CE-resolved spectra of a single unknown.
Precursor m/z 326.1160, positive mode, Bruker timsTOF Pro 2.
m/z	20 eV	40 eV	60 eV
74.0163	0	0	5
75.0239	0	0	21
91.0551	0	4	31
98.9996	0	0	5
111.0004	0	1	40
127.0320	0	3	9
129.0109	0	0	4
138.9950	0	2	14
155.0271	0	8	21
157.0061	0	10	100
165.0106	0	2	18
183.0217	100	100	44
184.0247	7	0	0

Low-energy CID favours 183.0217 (C9H8ClO2+), whereas high-energy CID favours 157.0061 (C7H6ClO2+).
{"adduct": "[M+H]+", "fragments": "183.0217 C9H8ClO2+, 165.0106 C9H6ClO+, 157.0061 C7H6ClO2+, 155.0271 C8H8ClO+, 138.9950 C7H4ClO+, 111.0004 C6H4Cl+, 91.0551 C7H7+, 75.0239 C6H3+", "formula": "C16H20ClNO4", "smiles": "CC(C(=O)O)N(Cc1cc2c(cc1Cl)OCCO2)C1CCC1"}
